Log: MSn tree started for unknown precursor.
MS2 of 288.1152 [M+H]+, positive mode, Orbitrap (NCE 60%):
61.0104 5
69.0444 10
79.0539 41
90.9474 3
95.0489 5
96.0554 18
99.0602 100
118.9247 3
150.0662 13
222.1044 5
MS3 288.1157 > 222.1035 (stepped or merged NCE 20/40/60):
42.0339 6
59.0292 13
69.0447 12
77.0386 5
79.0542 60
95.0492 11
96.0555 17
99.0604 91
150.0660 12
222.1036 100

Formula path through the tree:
C12H16F2N3O3+ -(CH3FO2)-> C11H13FN3O+
What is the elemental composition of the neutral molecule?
C12H15F2N3O3
Canonical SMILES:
O=C(O)Cn1cc(NC(=O)C2CCC(F)(F)CC2)cn1
